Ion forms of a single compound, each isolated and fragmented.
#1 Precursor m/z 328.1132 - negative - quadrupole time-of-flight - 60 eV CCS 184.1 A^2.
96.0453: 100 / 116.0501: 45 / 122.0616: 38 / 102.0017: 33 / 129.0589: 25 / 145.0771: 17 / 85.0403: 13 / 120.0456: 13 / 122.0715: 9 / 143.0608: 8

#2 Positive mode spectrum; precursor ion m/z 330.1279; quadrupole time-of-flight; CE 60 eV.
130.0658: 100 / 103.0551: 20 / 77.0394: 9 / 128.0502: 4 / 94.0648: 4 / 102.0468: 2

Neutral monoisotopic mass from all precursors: 329.1205 from 328.1132 as [M-H]-, 329.1206 from 330.1279 as [M+H]+.
Q: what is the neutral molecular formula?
C17H19N3O2S
Interpreted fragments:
from the [M+H]+ precursor, 130.0658 C9H8N+; 128.0502 C9H6N+; 94.0648 C6H8N+; 77.0394 C6H5+
Inferred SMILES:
CC12CCC(=O)N1C(C(=O)NCc1cc3ccccc3[nH]1)CS2
Which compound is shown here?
N-[(1H-indol-2-yl)methyl]-7a-methyl-5-oxo-hexahydropyrrolo[2,1-b][1,3]thiazole-3-carboxamide
